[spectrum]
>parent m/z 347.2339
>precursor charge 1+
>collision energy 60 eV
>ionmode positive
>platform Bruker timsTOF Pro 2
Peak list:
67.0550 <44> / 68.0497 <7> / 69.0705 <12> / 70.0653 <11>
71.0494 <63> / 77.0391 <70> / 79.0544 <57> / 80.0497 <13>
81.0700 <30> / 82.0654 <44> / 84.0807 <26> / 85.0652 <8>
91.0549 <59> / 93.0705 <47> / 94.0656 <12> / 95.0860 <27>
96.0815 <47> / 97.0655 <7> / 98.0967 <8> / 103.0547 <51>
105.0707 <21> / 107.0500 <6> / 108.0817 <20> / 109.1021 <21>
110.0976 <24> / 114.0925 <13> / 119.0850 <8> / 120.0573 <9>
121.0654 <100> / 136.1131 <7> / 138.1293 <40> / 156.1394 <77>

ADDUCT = [M+H]+
FORMULA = C20H30N2O3
SMILES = CCOc1ccccc1CCNC(=O)N1CCC(C2CCCO2)CC1
